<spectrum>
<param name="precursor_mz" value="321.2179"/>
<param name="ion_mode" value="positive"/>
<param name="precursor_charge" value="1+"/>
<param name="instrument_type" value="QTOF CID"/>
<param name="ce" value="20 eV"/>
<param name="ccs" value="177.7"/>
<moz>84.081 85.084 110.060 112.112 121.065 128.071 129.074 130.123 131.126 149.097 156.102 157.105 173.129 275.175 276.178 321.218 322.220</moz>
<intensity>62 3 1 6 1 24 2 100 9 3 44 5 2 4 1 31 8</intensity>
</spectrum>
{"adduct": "[M+H]+", "formula": "C18H28N2O3", "smiles": "CCOC1CCN(C(=O)NC(C)Cc2cccc(OC)c2)CC1", "name": "4-ethoxy-N-[1-(3-methoxyphenyl)propan-2-yl]piperidine-1-carboxamide"}
